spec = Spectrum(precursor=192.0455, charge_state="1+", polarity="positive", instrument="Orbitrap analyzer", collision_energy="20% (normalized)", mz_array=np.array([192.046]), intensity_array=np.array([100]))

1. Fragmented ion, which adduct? [M+H]+
2. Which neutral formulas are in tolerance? C10H6FNO2 (-0.2 ppm), C5H7ClFN5 (+4.3 ppm)
3. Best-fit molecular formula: C10H6FNO2
4. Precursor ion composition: C10H7FNO2+
5. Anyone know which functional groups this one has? carboxylic acid; benzene ring; pyridine; aryl fluoride
6. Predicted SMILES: O=C(O)c1cnc2ccc(F)cc2c1
